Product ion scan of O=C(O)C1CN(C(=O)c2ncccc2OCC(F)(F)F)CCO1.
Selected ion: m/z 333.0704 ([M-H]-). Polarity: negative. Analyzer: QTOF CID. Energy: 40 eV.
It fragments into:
Peak              mz                RelativeIntensity annotation
1                 103.0298          57                C6H3N2-
2                 118.0293          102               C7H4NO-
3                 130.0503          67                C5H8NO3-
4                 131.0245          50                C7H3N2O-
5                 134.0246          178               C7H4NO2-
6                 136.0199          166               C7H3FNO-
7                 145.0401          45                C8H5N2O-
8                 150.0237          42
9                 157.0403          399               C9H5N2O-
10                158.0246          91                C9H4NO2-
11                159.0199          373               C8H3N2O2-
12                159.0546          87                C9H7N2O-
13                178.0179          1000
14                179.0257          720               C8H4FN2O2-
15                185.0356          745               C10H5N2O2-
16                201.0666          41                C11H9N2O2-
17                203.0448          124               C8H6F3N2O-
18                205.0419          384               C10H6FN2O2-
19                229.0600          46                C10H8F3N2O-
20                249.0682          63                C12H10FN2O3-
